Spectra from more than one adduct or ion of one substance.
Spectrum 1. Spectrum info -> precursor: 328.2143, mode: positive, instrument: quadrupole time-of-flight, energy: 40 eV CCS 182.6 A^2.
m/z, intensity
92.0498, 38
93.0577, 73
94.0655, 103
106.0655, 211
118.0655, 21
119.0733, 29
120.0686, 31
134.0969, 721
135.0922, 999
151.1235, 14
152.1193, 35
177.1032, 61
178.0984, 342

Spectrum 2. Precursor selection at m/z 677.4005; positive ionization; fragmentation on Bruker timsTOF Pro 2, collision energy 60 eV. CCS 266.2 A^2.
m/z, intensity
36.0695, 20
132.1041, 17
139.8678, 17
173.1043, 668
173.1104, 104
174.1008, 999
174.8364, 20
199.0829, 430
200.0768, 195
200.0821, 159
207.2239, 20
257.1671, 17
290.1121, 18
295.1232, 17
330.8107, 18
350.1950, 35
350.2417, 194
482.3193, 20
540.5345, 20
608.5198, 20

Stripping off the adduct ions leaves 327.2070 from 328.2143 as [M+H]+, 327.2056 from 677.4005 as [2M+Na]+.
1. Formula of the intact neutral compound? C18H25N5O
2. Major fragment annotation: from the [M+H]+ precursor, 178.0984 C9H12N3O+, 135.0922 C8H11N2+, 134.0969 C9H12N+, 106.0655 C7H8N+, 94.0655 C6H8N+
3. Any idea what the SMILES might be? CCCC(NC(=O)NCc1cccc(N(C)C)n1)c1ccccn1
4. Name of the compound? 3-{[6-(dimethylamino)pyridin-2-yl]methyl}-1-[1-(pyridin-2-yl)butyl]urea
